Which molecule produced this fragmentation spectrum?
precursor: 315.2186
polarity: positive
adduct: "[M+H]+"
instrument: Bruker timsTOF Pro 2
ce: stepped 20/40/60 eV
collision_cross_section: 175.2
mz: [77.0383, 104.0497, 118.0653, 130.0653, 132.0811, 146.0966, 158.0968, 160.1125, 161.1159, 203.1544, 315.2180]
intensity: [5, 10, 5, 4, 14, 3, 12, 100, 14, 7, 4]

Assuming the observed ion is [M+H]+, M is 315.2186 - 1.0073 = 314.2113 Da.
With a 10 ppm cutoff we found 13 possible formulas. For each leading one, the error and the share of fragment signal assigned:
C15H27FN4O2 -1.5 ppm, 11%
C18H26N4O +2.1 ppm, 89%
C8H24F2N10O +3.4 ppm, 74%
C8H27FN10S -3.7 ppm, 74%
C11H23FN10 +7.0 ppm, 83%
best_formula=C18H26N4O ppm_error=+2.1 rdbe=8
Here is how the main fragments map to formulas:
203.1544 C13H19N2+, loss of C5H8N2O
160.1125 C11H14N+, loss of C7H13N3O
158.0968 C11H12N+, loss of C7H15N3O
132.0811 C9H10N+, loss of C9H17N3O
104.0497 C7H6N+, loss of C11H21N3O
For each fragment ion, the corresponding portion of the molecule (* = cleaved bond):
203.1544 *CN(C)C1CCCN(c2ccccc2)C1
160.1125 *C1CCCN(c2ccccc2)C1
158.0968 *C1CCCN(c2ccccc2)C1
Name: N-methyl-1-phenyl-N-{[5-(propan-2-yl)-1,3,4-oxadiazol-2-yl]methyl}piperidin-3-amine; Formula: C18H26N4O; SMILES: CC(C)c1nnc(CN(C)C2CCCN(c3ccccc3)C2)o1
